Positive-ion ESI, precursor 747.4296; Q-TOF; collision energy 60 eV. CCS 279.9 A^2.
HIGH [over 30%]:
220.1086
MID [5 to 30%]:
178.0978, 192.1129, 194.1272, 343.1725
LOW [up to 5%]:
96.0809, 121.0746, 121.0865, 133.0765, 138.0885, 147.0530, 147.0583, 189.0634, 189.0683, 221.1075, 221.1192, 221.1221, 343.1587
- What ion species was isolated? [2M+H]+
- What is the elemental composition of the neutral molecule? C19H27N5O3
- Which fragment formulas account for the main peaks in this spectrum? 220.1086 C11H14N3O2+; 194.1272 C10H16N3O+; 192.1129 C10H14N3O+; 178.0978 C9H12N3O+
- Structure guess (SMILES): Cc1noc(C)c1CC(C)NC(=O)C1CCC(=O)N(C)C1c1cnn(C)c1
